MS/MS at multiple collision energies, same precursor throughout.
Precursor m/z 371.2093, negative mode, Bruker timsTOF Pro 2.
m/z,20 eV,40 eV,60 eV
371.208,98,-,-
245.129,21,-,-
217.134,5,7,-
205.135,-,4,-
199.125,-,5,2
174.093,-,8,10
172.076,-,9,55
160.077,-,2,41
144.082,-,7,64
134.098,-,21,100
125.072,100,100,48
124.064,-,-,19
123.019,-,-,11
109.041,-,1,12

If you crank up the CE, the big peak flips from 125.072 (C6H9N2O-) to 134.098 (C9H12N-).
Q: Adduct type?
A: [M-H]-
Q: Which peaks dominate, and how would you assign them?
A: 245.129 C14H17N2O2-, 174.093 C11H12NO-, 172.076 C11H10NO-, 160.077 C10H10NO-, 144.082 C10H10N-, 134.098 C9H12N-, 125.072 C6H9N2O-, 124.064 C6H8N2O-
Q: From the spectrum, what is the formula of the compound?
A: C20H28N4O3
Q: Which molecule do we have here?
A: 2-[methyl({[(2,4,6-trimethylphenyl)carbamoyl]methyl})amino]-N-[3-(propan-2-yl)-1,2-oxazol-5-yl]acetamide
Q: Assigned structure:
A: Cc1cc(C)c(NC(=O)CN(C)CC(=O)Nc2cc(C(C)C)no2)c(C)c1
